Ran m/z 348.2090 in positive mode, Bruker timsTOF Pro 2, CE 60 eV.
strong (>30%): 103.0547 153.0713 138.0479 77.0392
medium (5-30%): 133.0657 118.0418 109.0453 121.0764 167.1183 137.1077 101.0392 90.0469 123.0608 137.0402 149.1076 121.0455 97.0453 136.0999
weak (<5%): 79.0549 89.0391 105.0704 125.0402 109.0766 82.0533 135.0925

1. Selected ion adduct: [M+H]+
2. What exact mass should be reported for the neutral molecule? 347.2009
3. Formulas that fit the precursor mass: C19H26FN3O2 (+2.4 ppm), C9H24F3N9O2 (+3.5 ppm), C12H23F2N9O (+6.8 ppm), C16H30FN3O2S (-7.4 ppm); 28 CHNOPSFCl formulas within 10 ppm
4. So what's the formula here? C19H26FN3O2
5. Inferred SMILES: CCn1ccnc1C1OCCC1CNC(C)c1ccc(OC)cc1F
6. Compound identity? {[(2R,3S)-2-(1-ethyl-1H-imidazol-2-yl)oxolan-3-yl]methyl}[1-(2-fluoro-4-methoxyphenyl)ethyl]amine
